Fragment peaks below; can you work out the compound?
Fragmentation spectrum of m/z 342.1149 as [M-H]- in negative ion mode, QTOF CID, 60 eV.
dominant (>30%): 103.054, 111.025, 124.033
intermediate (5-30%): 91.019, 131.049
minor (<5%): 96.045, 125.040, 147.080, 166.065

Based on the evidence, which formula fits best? C19H18FNO4. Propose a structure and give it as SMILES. O=C(O)c1ccccc1CCC(=O)N1CCOc2cccc(F)c2C1.
